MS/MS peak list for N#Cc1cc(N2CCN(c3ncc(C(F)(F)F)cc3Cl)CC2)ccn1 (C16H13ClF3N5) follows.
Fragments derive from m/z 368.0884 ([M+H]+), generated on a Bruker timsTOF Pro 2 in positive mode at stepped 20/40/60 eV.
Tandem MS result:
105.046	4	C6H5N2+
118.053	14
146.072	18	C8H8N3+
179.983	10	C6H2ClF3N+
223.025	6	C8H7ClF3N2+
234.018	2
249.041	24	C10H9ClF3N2+
348.083	5	C16H13ClF2N5+
368.090	100	C16H14ClF3N5+
CCS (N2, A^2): 187.5
